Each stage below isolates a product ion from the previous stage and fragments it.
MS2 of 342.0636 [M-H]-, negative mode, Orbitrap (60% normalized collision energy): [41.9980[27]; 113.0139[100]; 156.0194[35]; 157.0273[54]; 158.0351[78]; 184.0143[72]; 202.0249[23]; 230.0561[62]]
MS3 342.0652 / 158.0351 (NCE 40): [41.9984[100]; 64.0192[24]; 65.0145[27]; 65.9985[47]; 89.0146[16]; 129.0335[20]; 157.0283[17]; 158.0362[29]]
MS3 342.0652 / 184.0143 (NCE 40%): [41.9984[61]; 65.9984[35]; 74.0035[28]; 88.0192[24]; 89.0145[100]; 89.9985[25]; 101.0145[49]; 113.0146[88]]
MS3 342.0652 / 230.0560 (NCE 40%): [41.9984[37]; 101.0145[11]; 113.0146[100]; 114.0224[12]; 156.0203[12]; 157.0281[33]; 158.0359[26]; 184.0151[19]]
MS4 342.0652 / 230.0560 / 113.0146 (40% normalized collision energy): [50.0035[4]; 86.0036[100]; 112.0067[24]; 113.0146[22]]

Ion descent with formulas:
C17H13ClN3O3-, minus C9H9ClO2 gives C8H4N3O-
C17H13ClN3O3-, minus C8H11ClO gives C9H2N3O2-
C17H13ClN3O3-, minus C6H5Cl gives C11H8N3O3-, minus C4H7NO3 gives C7HN2-
Formula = C17H14ClN3O3
Smiles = CCOC(=O)c1cnn2ccc(NC(=O)c3ccccc3Cl)cc12
